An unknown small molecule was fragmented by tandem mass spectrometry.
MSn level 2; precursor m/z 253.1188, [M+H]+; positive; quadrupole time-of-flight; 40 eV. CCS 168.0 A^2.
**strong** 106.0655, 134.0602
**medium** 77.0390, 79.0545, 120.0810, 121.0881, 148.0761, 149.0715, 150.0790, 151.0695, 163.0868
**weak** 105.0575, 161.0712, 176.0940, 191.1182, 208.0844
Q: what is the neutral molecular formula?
C12H16N2O4
Notes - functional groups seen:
carboxylic acid; amide; alcohol; aniline nitrogen; benzene ring
Identity:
(2S)-2-{[3-(dimethylamino)phenyl]formamido}-3-hydroxypropanoic acid
In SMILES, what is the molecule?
CN(C)c1cccc(C(=O)NC(CO)C(=O)O)c1
